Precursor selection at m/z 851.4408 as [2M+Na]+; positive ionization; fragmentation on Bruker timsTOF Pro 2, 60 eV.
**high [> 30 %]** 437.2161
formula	C22H30N4O4
